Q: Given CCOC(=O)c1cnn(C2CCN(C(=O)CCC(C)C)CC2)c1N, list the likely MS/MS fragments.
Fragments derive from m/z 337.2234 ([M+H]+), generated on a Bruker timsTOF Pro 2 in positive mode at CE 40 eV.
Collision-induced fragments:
# mz;int
79.0544;0.022
81.0699;0.144
84.0808;1.000
110.0353;0.209
128.0461;0.053
156.0773;0.167
182.1546;0.124
193.1085;0.026
239.1509;0.030
291.1827;0.024
CCS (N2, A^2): 183.2
